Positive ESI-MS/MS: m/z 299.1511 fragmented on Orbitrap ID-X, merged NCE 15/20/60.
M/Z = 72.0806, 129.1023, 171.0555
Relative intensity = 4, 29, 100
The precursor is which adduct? [M+H]+. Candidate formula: C16H18N4O2. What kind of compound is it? Carboxylic acids and derivatives / Amino acids, peptides, and analogues. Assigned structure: O=C(NCC(=O)N1CCCC1)Nc1ccc2cnccc2c1.
